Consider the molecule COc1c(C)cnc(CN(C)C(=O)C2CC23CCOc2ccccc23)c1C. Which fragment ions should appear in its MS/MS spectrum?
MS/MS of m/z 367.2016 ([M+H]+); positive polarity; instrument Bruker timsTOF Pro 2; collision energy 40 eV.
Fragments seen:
M/Z, relative abundance %, Annotation
91.055, 3, C7H7+
93.071, 5, C7H9+
120.081, 31, C8H10N+
131.050, 3, C9H7O+
131.086, 9, C10H11+
141.071, 11, C11H9+
144.057, 7, C10H8O+
150.092, 100, C9H12NO+
159.081, 21, C11H11O+
169.066, 11, C12H9O+
181.135, 80, C10H17N2O+
187.076, 38, C12H11O2+
CCS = 191.0
